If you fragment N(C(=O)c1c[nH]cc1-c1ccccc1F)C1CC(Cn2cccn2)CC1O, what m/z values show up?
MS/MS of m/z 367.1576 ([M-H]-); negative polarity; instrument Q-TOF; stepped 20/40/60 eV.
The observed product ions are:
strong (>30%): 160.057 [C10H7FN-] 367.157 [C20H20FN4O2-]
medium (5-30%): 140.051 [C10H6N-] 183.056 [C11H7N2O-] 185.052 [C11H6FN2-]
weak (<5%): 329.140 [C20H17N4O-] 347.151 [C20H19N4O2-]
CCS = 189.1
